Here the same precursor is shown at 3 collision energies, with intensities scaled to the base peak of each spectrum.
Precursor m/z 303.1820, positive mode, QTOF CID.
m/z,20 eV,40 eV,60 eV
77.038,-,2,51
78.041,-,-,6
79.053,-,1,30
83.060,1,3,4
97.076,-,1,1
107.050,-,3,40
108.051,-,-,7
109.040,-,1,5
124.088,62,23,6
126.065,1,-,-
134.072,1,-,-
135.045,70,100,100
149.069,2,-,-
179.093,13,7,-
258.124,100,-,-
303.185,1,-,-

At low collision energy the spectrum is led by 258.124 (C14H16N3O2+); at high energy, 135.045 (C8H7O2+) takes over.
Identify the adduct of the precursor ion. [M+H]+
Fragment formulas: 258.124 C14H16N3O2+; 179.093 C8H11N4O+; 135.045 C8H7O2+; 124.088 C6H10N3+; 79.053 C6H7+; 77.038 C6H5+
Elemental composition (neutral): C16H22N4O2
Canonical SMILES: Cc1ccc(C(=O)NCC(c2cnn(C)c2)N(C)C)c(O)c1
